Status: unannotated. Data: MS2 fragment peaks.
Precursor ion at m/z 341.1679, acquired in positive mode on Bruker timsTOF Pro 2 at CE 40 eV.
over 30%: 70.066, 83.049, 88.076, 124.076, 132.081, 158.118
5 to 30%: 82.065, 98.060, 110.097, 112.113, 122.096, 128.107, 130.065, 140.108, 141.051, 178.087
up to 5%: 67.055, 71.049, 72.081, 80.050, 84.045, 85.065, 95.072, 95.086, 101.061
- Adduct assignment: [M+H]+
- Give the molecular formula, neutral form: C17H22F2N2O3
- Propose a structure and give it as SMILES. CC1CN(C(=O)NCCc2ccc(F)c(F)c2)CC2(CCOC2)O1
- Name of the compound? N-[2-(3,4-difluorophenyl)ethyl]-7-methyl-2,6-dioxa-9-azaspiro[4.5]decane-9-carboxamide
